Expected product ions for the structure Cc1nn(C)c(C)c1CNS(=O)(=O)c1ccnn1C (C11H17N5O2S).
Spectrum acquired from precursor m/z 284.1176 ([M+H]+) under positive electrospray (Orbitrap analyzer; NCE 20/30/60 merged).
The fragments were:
#mz | Abundance
56.049 | 92
82.065 | 88
97.039 | 82
111.092 | 326
123.092 | 999
145.006 | 86
162.033 | 199
284.118 | 546
